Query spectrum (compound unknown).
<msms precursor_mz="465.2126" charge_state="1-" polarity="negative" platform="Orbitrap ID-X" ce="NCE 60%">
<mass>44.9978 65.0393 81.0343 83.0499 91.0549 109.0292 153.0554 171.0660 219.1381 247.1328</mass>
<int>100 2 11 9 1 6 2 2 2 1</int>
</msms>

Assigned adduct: [M+HCOO]-. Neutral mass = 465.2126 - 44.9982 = 420.2144 Da.
Searched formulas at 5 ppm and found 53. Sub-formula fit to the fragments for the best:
C23H32O7 -1.0 ppm, 100%
C22H35F3S2 +2.8 ppm, 100%
C24H36O2S2 -3.0 ppm, 100%
Equal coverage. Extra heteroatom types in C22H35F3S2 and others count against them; C23H32O7 stands (-1.0 ppm, RDBE 8).
Fragment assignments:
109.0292 C6H5O2-, loss of C18H28O7
83.0499 C5H7O-, loss of C19H26O8
81.0343 C5H5O-, loss of C19H28O8
44.9978 CHO2-, loss of C23H32O7
Which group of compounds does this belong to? Organoheterocyclic compounds > Naphthofurans
On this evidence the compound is threo-6'-Hydroxyustusolate C (C23H32O7), SMILES CC(O)C(O)C=CC=CC(=O)OC1C=C2COC(=O)C2(O)C2(C)CCCC(C)(C)C12.
